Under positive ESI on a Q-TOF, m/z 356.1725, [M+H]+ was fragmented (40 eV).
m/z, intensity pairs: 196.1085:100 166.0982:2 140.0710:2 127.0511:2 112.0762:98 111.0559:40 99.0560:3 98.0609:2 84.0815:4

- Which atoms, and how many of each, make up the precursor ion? C18H22N5O3+
- Assigned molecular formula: C18H21N5O3
- Determine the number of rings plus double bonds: 11
- What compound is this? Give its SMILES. Cc1nnc(C2CN(Cc3nc(Cc4ccccc4)no3)CC(C)O2)o1
